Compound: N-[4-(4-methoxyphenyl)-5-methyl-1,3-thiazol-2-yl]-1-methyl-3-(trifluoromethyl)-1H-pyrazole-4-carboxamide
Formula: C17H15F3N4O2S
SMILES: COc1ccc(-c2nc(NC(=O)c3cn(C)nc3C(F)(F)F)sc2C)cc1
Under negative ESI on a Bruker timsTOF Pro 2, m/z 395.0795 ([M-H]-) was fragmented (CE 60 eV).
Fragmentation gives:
# mz,Intensity,Ion
106.004,23.1,
109.021,46.5,C5H2FN2-
130.998,7.8,
134.011,15.8,
149.033,95.6,C5H4F3N2-
162.972,10.0,
174.029,100.0,C6H3F3N3-
217.034,53.6,
Ion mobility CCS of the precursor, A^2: 199.1
